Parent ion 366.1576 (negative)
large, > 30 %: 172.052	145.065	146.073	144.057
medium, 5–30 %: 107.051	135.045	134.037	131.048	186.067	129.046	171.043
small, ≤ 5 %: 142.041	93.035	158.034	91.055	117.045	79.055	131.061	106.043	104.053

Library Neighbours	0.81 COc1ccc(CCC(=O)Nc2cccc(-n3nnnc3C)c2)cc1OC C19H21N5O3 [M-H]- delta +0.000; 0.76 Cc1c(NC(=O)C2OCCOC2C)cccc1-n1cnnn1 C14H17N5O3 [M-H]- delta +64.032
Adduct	[M-H]-
Formula	C19H21N5O3
Smiles	COc1ccc(CCC(=O)Nc2cc(-n3cnnn3)ccc2C)cc1OC
Instrument	Bruker timsTOF Pro 2
Collision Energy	60 eV
Ccs	189.6
